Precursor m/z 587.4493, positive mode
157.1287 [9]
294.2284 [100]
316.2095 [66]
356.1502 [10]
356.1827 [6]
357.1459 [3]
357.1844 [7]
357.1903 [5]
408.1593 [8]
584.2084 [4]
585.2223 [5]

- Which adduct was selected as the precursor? [2M+H]+
- Neutral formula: C15H27N5O
- MS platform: Bruker timsTOF Pro 2
- Which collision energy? 20 eV
- Collision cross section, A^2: 253.8
